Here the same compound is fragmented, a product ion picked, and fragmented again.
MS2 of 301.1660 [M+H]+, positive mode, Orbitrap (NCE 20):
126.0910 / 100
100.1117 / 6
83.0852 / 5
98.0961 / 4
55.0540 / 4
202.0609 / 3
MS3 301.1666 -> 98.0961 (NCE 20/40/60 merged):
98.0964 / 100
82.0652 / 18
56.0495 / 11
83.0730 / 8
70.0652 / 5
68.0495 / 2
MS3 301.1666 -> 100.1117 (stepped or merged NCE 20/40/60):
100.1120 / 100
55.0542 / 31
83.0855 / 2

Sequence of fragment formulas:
C16H21N4O2+ -(C10H9N3O2)-> C6H12N+
C16H21N4O2+ -(C10H7N3O2)-> C6H14N+
FORMULA: C16H20N4O2
SMILES: Cc1nc(-c2ccccc2NC(=O)N2CCCCCC2)no1
